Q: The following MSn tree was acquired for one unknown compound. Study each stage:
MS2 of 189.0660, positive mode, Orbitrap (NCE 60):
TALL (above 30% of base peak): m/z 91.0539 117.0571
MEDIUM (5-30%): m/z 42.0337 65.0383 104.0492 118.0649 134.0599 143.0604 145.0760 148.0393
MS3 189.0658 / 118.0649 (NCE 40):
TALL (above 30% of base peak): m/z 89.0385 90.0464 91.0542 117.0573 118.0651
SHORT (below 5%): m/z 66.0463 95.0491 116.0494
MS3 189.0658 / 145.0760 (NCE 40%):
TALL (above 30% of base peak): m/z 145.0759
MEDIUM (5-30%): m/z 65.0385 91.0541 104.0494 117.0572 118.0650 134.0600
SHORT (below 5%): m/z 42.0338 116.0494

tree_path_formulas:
C10H9N2O2+, minus CO2 gives C9H9N2+
- Adduct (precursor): [M+H]+
- Give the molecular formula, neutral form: C10H8N2O2
- Best-matching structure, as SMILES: O=C(O)c1ccc(-n2ccnc2)cc1
- What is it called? 4-(1H-Imidazol-1-yl)benzoic acid
